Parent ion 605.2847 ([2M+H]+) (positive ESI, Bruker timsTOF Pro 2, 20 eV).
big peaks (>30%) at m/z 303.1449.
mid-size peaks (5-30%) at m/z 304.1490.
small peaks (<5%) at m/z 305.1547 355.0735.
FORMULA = C15H18N4O3
PRECURSOR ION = C30H37N8O6+
NAME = 3-[1-(1H-1,2,3-benzotriazole-5-carbonyl)piperidin-2-yl]propanoic acid
SMILES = O=C(O)CCC1CCCCN1C(=O)c1ccc2[nH]nnc2c1
